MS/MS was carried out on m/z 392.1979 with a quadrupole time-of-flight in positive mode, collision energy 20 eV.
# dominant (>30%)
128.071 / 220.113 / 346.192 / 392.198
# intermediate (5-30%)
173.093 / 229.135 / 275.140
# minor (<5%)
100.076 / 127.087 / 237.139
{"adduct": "[M+H]+", "neutral_mass": "391.1896", "formula": "C23H25N3O3", "neutral_losses": "CH2O2 (formic acid (or H2O + CO)) to 346.192", "smiles": "O=C(CN1CCCC1C(=O)O)NCC(c1ccccc1)c1c[nH]c2ccccc12"}
